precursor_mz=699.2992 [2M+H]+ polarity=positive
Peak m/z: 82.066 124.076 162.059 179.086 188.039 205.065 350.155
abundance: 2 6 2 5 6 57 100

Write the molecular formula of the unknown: C17H23N3O3S
Parent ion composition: C34H47N6O6S2+
Top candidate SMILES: NS(=O)(=O)CC1CCN(C(=O)NC2C3Cc4ccccc4C32)CC1
Which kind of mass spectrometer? Bruker timsTOF Pro 2
Collision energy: stepped 20/40/60 eV
Collision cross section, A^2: 252.4
